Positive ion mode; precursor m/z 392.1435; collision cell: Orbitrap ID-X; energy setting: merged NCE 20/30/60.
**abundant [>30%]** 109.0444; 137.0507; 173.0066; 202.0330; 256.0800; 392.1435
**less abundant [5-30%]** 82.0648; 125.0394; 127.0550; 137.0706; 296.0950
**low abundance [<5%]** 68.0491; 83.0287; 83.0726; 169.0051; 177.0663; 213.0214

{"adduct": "[M+H]+", "neutral_mass": "391.1366", "formula": "C19H22FN3O3S", "fragments": "256.0800 C12H15FNO2S+, 202.0330 C8H9FNO2S+, 173.0066 C7H6FO2S+, 137.0706 C7H9N2O+, 109.0444 C7H6F+, 83.0726 C5H9N+, 82.0648 C5H8N+, 68.0491 C4H6N+", "rdbe": "10", "smiles": "Cc1cc(F)ccc1S(=O)(=O)N1CCC(COc2ccc(C3CC3)nn2)C1"}
